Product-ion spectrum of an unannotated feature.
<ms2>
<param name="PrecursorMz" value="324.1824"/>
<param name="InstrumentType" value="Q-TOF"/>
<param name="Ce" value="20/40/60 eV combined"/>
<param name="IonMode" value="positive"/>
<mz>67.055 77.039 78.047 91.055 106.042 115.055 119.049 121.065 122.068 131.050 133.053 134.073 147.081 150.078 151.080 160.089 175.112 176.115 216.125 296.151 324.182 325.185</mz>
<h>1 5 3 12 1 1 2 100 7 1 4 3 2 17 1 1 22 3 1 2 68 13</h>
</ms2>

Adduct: [M+H]+
Formula: C18H21N5O
Smiles: COc1ccc(C2(CNc3ncnc4c3cnn4C)CCC2)cc1
